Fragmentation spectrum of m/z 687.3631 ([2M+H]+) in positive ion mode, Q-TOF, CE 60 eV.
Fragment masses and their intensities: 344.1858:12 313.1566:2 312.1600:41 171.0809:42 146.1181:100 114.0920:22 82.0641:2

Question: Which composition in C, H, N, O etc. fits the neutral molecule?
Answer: C20H25NO4
Question: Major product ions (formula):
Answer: 344.1858 C20H26NO4+; 312.1600 C19H22NO3+; 171.0809 C12H11O+; 146.1181 C7H16NO2+; 114.0920 C6H12NO+
Question: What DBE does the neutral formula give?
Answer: 9
Question: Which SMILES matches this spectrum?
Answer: c1(CC(=O)N2CC(OC)CC2COC)cccc2ccc(OC)cc12
